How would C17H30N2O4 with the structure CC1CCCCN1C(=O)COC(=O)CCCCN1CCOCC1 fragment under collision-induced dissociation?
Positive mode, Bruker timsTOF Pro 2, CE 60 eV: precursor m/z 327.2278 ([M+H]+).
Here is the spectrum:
faint (below 5%): 86.0610 [C4H8NO+] 94.0658 [C6H8N+] 112.1130 [C7H14N+] 170.1183 [C9H16NO2+]
moderate (5-30%): 96.0816 [C6H10N+] 98.0973 [C6H12N+] 100.0766 [C5H10NO+] 142.1234 [C8H16NO+] 158.1182 [C8H16NO2+]
intense (above 30% of base peak): 126.0922 [C7H12NO+]
CCS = 175.0
